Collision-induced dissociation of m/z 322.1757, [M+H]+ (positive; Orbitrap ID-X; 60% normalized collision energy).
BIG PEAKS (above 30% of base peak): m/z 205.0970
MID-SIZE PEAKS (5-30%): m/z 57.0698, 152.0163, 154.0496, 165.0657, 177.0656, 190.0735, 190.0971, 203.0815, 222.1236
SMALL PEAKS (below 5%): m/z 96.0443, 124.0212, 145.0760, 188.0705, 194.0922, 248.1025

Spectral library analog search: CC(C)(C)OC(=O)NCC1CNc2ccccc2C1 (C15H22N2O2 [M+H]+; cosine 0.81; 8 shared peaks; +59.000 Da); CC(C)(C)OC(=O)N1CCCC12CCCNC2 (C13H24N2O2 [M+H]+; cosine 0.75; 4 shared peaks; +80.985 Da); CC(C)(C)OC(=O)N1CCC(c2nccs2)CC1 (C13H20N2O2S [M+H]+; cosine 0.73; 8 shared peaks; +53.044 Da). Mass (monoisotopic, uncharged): 321.1689. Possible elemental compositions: C14H25F2N3OS (-0.7 ppm), C16H23N3O4 (-1.3 ppm), C13H24FN3O5 (-4.9 ppm); 13 CHNOPSFCl formulas within 5 ppm. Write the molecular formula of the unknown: C16H23N3O4. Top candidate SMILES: COC(=O)c1ccc(N2CCC(NC(=O)OC(C)(C)C)C2)nc1. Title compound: methyl 6-(3-{[(tert-butoxy)carbonyl]amino}pyrrolidin-1-yl)pyridine-3-carboxylate.
